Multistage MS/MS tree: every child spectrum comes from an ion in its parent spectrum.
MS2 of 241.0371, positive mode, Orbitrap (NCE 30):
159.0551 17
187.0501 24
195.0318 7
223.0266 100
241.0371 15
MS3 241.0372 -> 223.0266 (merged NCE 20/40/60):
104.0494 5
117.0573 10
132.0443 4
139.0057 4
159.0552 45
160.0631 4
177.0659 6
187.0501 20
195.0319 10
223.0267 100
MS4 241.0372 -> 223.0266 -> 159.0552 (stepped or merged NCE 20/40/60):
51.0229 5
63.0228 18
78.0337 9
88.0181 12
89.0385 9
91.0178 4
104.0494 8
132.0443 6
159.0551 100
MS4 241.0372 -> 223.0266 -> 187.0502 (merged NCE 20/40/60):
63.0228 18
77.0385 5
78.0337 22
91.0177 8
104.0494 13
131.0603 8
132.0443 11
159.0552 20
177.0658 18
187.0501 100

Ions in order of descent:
C10H10ClN2O3+ -(H2O)-> C10H8ClN2O2+ -(CHClO)-> C9H7N2O+
C10H10ClN2O3+ -(H2O)-> C10H8ClN2O2+ -(ClH)-> C10H7N2O2+
ADDUCT: [M+H]+
FORMULA: C10H9ClN2O3
SMILES: O=C(O)c1ccc(Cl)c(N2CCNC2=O)c1
